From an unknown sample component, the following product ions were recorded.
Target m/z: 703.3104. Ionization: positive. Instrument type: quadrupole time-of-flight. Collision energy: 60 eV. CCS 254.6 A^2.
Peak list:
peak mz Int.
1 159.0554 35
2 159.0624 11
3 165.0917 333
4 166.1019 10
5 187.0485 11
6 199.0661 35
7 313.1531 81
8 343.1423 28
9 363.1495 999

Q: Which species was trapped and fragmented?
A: [2M+Na]+
Q: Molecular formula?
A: C17H22F2N2O3
Q: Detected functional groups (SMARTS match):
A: methoxy, urea, benzene ring, pyrrolidine
Q: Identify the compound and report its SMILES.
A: COc1ccc(C(C)NC(=O)N2CCC3(C2)CC3(F)F)c(OC)c1
